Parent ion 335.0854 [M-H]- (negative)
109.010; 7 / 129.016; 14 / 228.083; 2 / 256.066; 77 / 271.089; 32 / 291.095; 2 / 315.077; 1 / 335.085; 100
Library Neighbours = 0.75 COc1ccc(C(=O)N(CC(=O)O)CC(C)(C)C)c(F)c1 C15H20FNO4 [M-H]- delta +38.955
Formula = C16H14F2N2O4
Smiles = COC(=O)N(C)c1ccc(NC(=O)c2c(F)ccc(O)c2F)cc1
Name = methyl N-[4-(2,6-difluoro-3-hydroxybenzamido)phenyl]-N-methylcarbamate
Instrument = Bruker timsTOF Pro 2
Collision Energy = 20 eV
Ccs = 185.7
